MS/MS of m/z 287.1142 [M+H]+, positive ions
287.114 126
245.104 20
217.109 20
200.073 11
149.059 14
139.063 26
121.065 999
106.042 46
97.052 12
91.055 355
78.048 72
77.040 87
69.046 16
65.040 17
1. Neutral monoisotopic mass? 286.1066
2. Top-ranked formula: C14H14N4O3
3. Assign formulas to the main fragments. 121.065 C8H9O+, 91.055 C7H7+, 78.048 C6H6+, 77.040 C6H5+
4. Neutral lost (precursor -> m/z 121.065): C6H6N4O2
5. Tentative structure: COc1cccc(Cc2nc(Cc3noc(C)n3)no2)c1
6. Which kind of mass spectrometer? Bruker timsTOF Pro 2
7. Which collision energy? 20/40/60 eV combined
8. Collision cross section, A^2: 221.6
